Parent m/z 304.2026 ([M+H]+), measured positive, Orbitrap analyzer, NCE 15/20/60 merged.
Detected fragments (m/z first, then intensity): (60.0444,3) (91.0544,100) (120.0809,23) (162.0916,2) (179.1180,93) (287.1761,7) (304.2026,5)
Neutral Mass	303.1947
Precursor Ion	C17H26N3O2+
Fragments	179.1180 C10H15N2O+; 120.0809 C8H10N+; 91.0544 C7H7+
Diagnostic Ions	91.0544 = benzyl/tropylium
Formula	C17H25N3O2
Rdbe	7
Groups	amide, urea, benzene ring
Smiles	NC(=O)CCN(Cc1ccccc1)C(=O)NC1CCCCC1
